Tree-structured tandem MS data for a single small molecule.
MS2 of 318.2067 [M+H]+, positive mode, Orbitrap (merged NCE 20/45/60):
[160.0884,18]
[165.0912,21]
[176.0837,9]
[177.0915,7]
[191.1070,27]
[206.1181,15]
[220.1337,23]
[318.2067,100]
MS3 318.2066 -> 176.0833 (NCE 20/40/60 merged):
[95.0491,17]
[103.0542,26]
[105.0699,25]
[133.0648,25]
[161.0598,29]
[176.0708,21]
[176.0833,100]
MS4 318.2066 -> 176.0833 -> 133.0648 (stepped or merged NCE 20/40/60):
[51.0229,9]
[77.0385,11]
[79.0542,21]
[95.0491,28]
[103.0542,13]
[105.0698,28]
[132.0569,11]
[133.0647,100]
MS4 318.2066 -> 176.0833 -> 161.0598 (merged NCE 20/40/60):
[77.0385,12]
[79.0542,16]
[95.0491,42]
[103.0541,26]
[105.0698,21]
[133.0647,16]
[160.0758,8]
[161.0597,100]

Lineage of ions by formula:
C19H28NO3+ -(C8H16NO)-> C11H12O2+ -(C2H3O)-> C9H9O+
C19H28NO3+ -(C8H16NO)-> C11H12O2+ -(CH3)-> C10H9O2+
Formula: C19H27NO3
Smiles: COc1cc2c(cc1OC)C1CC(=O)C(CC(C)C)CN1CC2
